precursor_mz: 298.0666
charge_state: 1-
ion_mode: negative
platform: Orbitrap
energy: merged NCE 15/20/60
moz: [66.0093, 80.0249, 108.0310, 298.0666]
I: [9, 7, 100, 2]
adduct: [M-H]-
formula: C10H8F3N7O
groups: pyrazole, trifluoromethyl
smiles: FC(F)(F)Cn1ccc(Cc2nc(-c3ncn[nH]3)no2)n1
